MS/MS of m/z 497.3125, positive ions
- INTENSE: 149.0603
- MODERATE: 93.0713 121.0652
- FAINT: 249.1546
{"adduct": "[2M+H]+", "formula": "C14H20N2O2", "fragments": "149.0603 C9H9O2+, 121.0652 C8H9O+, 93.0713 C7H9+", "smiles": "COc1cc(C(=O)N2CCC(N)CC2)ccc1C", "name": "1-(3-methoxy-4-methylbenzoyl)piperidin-4-amine", "instrument": "Bruker timsTOF Pro 2", "collision_energy": "60 eV", "ccs": "289.1"}
